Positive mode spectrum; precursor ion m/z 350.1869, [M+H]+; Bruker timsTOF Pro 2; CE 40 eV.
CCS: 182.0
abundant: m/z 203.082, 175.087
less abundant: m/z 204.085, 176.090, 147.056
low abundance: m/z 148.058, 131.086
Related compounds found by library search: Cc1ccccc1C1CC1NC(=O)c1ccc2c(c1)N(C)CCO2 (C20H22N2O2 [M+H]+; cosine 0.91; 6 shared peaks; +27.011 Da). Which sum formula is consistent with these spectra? C21H23N3O2. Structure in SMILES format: O=C(c1cccc(N2CCCNC2=O)c1)N1CCc2ccccc2CC1.
